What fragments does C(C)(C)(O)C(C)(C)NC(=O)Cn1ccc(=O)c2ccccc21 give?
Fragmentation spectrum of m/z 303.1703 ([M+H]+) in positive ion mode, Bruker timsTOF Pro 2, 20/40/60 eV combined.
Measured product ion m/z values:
130.0657;7
146.0608;40
158.0610;15
159.0686;13
186.0559;6
203.0825;43
285.1610;10
303.1724;100
CCS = 175.2
